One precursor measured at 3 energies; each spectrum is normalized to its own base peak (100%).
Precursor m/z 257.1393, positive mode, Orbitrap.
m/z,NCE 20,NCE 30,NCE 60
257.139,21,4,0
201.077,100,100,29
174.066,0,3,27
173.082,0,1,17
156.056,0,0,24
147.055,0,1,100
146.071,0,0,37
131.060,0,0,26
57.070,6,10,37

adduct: [M+H]+
formula: C14H16N4O
smiles: CC(C)(C)n1cc(-c2cccc3[nH]c(=O)[nH]c23)cn1
name: 4-(1-tert-butyl-1H-pyrazol-4-yl)-2,3-dihydro-1H-1,3-benzodiazol-2-one
